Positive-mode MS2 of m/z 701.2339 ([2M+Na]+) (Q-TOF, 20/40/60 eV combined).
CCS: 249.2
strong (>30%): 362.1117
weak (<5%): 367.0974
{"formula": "C18H17N3O4", "fragments": "362.1117 C18H17N3NaO4+", "rdbe": "12"}
